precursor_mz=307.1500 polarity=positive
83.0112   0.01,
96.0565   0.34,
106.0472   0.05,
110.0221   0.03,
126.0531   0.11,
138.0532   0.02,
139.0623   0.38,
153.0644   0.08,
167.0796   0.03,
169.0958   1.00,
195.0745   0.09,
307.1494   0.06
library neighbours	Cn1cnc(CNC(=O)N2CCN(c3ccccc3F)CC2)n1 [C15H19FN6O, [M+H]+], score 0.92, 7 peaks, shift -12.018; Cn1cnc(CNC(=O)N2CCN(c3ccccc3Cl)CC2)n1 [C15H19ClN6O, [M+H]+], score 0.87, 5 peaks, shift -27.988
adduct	[M+H]+
candidate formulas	C13H21ClF2N4 (+1.4 ppm), C11H17F3N6O (+3.7 ppm), C8H21F3N6OS (-7.3 ppm), C18H23FOS (-8.6 ppm); 31 CHNOPSFCl formulas within 10 ppm
formula	C11H17F3N6O
fragments	169.0958 C6H12F3N2+; 139.0623 C5H7N4O+; 126.0531 C4H7F3N+
smiles	Cn1cnc(CNC(=O)N2CCN(CC(F)(F)F)CC2)n1
name	N-[(1-methyl-1H-1,2,4-triazol-3-yl)methyl]-4-(2,2,2-trifluoroethyl)piperazine-1-carboxamide
instrument	Bruker timsTOF Pro 2
collision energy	20/40/60 eV combined
ccs	168.9
